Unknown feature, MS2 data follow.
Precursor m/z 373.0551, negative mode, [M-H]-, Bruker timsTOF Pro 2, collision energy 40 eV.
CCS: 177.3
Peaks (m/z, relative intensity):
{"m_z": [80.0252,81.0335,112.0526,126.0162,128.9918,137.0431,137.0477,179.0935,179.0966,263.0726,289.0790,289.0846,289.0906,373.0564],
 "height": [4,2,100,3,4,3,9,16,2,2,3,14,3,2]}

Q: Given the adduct [M-H]-, what is the neutral mass? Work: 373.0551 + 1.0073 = 374.0624 Da.
Taking C14H16ClFN4O3S from the 188 candidates at 10 ppm (+2.2 ppm error, RDBE 8).
Product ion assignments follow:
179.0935 C8H11N4O-, loss of C6H4ClFO2S
128.9918 C6H3ClF-, loss of C8H12N4O3S
80.0252 C3H2N3-, loss of C11H13ClFNO3S
On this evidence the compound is 2-chloro-6-fluoro-N-[2-(methoxymethyl)-5H,6H,7H,8H-[1,2,4]triazolo[1,5-a]pyridin-8-yl]benzene-1-sulfonamide (C14H16ClFN4O3S), SMILES COCc1nc2n(n1)CCCC2NS(=O)(=O)c1c(F)cccc1Cl.
